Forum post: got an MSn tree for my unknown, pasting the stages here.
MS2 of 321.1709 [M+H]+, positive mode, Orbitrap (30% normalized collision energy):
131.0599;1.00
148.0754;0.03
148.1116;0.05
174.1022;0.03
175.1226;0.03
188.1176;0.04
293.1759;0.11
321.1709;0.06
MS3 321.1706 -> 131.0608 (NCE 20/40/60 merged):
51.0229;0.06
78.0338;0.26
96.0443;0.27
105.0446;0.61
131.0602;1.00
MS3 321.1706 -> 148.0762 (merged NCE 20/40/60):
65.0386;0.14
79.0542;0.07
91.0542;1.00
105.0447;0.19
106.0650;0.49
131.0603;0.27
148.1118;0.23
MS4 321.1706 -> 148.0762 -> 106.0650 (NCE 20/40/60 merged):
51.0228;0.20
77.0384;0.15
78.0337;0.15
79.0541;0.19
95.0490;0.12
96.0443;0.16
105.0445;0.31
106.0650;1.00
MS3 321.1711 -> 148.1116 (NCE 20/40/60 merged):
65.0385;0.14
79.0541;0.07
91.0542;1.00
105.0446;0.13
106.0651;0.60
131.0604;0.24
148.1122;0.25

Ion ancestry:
C19H21N4O+ -(C11H14N2O)-> C8H7N2+
C19H21N4O+ -(C10H11N3)-> C9H10NO+ -(C2H2O)-> C7H8N+
C19H21N4O+ -(C9H7N3O)-> C10H14N+
1. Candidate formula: C19H20N4O
2. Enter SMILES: O=C1CN(Cc2cn3ccccc3n2)CCN1Cc1ccccc1
